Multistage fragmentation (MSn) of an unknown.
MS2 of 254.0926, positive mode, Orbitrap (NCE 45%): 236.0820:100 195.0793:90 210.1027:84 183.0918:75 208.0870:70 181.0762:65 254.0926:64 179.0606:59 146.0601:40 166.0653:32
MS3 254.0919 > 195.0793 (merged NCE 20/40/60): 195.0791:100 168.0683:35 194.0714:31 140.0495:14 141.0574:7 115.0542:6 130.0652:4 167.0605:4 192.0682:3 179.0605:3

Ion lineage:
C14H12N3O2+ -(C2H3O2)-> C12H9N3+
How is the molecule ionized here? [M+H]+
Formula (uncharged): C14H11N3O2
Q: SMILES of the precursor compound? Cn1nc(C(=O)O)c2c(-c3ccccc3)ccnc21
